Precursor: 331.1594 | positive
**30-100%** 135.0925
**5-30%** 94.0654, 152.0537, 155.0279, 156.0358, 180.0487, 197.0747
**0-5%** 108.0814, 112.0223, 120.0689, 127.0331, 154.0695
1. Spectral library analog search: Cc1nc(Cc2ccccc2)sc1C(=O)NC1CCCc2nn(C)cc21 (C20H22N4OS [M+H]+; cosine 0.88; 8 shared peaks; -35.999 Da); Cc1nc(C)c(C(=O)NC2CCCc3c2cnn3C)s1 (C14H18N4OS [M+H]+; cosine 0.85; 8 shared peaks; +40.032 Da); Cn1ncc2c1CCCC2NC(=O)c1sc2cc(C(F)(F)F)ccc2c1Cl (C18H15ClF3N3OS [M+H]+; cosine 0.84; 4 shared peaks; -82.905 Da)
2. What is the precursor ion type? [M+H]+
3. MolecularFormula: C17H22N4OS
4. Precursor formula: C17H23N4OS+
5. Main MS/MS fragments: 180.0487 C9H10NOS+, 155.0279 C6H7N2OS+, 135.0925 C8H11N2+
6. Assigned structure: Cc1nc(CC2CC2)sc1C(=O)NC1CCCc2nn(C)cc21
7. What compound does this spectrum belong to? 2-(cyclopropylmethyl)-4-methyl-N-(2-methyl-4,5,6,7-tetrahydro-2H-indazol-4-yl)-1,3-thiazole-5-carboxamide
8. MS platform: Bruker timsTOF Pro 2
9. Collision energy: 40 eV
10. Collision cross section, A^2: 190.1
